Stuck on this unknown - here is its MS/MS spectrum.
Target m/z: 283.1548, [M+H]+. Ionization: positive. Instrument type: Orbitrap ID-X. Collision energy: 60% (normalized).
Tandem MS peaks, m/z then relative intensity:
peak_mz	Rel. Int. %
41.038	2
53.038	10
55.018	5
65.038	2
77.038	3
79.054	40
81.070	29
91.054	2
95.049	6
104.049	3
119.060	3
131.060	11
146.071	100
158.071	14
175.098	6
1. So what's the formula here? C16H18N4O
2. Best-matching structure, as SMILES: O=C(NCc1nncn1-c1ccccc1)C1CC12CCC2
